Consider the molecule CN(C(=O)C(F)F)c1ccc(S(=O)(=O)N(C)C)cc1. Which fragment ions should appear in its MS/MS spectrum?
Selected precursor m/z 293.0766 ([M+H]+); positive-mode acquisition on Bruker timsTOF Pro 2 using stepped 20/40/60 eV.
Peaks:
major, > 30 %	104.050, 184.058, 248.020
moderate, 5–30 %	77.039, 78.046, 92.031, 105.057, 169.034, 200.053, 250.016, 293.078
minor, ≤ 5 %	78.034, 79.041, 109.045, 122.061, 133.053
CCS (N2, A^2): 161.9
